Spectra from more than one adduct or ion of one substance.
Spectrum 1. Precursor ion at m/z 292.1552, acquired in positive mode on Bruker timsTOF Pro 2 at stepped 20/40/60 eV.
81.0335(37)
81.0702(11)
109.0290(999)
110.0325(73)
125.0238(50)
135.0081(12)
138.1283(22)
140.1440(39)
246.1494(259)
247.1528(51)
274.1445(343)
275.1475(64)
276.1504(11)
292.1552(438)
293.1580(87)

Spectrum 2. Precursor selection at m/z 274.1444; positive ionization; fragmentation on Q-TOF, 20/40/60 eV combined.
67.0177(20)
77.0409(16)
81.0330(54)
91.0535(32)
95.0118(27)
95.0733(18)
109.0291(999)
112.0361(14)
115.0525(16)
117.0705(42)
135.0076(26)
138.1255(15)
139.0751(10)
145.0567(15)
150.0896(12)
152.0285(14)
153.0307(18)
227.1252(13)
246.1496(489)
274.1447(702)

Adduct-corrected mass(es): 291.1479 from 292.1552 as [M+H]+, 291.1477 from 274.1444 as [M+H-H2O]+.
Formula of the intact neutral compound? C16H21NO4. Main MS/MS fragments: from the [M+H]+ precursor, 274.1445 C16H20NO3+; 246.1494 C15H20NO2+; 140.1440 C9H18N+; 125.0238 C6H5O3+; 109.0290 C6H5O2+. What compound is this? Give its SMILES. O=C(O)Cc1occc1C(=O)N1CCC2(CCCCC2)C1.
